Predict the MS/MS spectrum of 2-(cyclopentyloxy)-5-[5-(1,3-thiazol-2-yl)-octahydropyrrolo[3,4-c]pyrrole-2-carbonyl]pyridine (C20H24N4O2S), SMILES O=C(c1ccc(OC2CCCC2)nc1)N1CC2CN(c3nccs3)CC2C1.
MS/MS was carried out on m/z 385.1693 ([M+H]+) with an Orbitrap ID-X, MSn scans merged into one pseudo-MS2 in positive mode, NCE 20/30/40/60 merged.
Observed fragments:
strong (>30%): 122.023 [C6H4NO2+] 196.090 [C9H14N3S+] 317.107 [C15H17N4O2S+]
medium (5-30%): 44.049 [C2H6N+] 86.006 [C3H4NS+] 94.029 [C5H4NO+] 385.169 [C20H25N4O2S+]
weak (<5%): 42.034 [C2H4N+] 54.034 [C3H4N+] 66.034 [C4H4N+] 113.017 [C4H5N2S+] 153.048 [C7H9N2S+]
